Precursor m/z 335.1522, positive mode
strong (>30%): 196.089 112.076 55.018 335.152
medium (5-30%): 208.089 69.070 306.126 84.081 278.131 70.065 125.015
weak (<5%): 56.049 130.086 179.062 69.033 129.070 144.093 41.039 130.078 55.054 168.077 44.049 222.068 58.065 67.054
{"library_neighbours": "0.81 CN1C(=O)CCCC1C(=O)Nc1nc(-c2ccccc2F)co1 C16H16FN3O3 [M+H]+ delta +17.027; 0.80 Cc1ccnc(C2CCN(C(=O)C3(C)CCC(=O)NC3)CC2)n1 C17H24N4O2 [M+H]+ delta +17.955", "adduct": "[M+H]+", "candidate_formulas": "C18H23ClN2O2 (+0.4 ppm), C12H24F2O8 (+3.0 ppm), C14H21F3N4S (+3.1 ppm), C13H23ClF4N2O (+4.2 ppm), C11H20ClFN8O (+5.0 ppm); 26 CHNOPSFCl formulas within 5 ppm", "formula": "C18H23ClN2O2", "fragments": "196.089 C11H15ClN+; 112.076 C6H10NO+; 55.018 C3H3O+", "diagnostic_ions": "125.015 = chlorobenzyl, 84.081 = tetrahydropyridinium (piperidine type)", "smiles": "CC1(C(=O)N2CCC(c3cccc(Cl)c3)CC2)CCC(=O)NC1", "instrument": "Orbitrap ID-X, MSn scans merged into one pseudo-MS2", "collision_energy": "stepped or merged NCE 20/30/40/60"}
